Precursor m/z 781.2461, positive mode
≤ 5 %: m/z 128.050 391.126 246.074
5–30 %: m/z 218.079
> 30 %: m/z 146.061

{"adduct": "[2M+H]+", "formula": "C20H17F3N2O3", "precursor_ion": "C40H35F6N4O6+", "smiles": "C1C(=O)Nc2ccccc2C1C(=O)N1CCCc2cc(OC(F)(F)F)ccc21", "instrument": "Bruker timsTOF Pro 2", "collision_energy": "60 eV", "ccs": "263.2"}
